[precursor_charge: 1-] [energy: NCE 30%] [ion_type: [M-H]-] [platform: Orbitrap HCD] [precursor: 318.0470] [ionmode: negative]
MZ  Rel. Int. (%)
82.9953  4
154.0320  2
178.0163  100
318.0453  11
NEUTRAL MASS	319.0546
FORMULA	C15H14ClN3OS
PRECURSOR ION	C15H13ClN3OS-
GROUPS	alcohol; benzene ring; thiophene; pyrimidine; aryl chloride
SMILES	OC(CCNc1ncnc2ccc(Cl)cc12)c1ccsc1
